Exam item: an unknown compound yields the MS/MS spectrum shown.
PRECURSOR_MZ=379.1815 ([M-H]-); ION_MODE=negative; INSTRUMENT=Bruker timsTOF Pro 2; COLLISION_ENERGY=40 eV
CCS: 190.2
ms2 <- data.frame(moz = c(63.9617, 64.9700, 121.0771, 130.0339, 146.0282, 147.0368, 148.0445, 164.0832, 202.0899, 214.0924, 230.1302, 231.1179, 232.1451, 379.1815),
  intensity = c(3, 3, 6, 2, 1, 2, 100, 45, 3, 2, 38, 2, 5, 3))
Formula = C18H28N4O3S
Smiles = O=C(c1[nH]nc2c1CCCC2)N1CCCC(S(=O)(=O)NC2CCCC2)C1
Name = N-cyclopentyl-1-(4,5,6,7-tetrahydro-2H-indazole-3-carbonyl)piperidine-3-sulfonamide
